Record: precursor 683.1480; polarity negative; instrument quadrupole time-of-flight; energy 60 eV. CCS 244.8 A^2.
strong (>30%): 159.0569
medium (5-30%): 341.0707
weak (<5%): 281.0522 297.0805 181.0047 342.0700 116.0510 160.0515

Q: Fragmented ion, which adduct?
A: [2M-H]-
Q: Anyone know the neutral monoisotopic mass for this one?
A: 342.0771
Q: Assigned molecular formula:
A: C18H15ClN2O3
Q: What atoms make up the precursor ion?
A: C36H29Cl2N4O6-
Q: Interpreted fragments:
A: 341.0707 C18H14ClN2O3-; 159.0569 C9H7N2O-
Q: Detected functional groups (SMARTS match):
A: carboxylic acid; amide; benzene ring; indole; aryl chloride
Q: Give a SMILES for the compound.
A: c1cc2c(C(=O)NC(CC(=O)O)c3cccc(Cl)c3)cccc2[nH]1
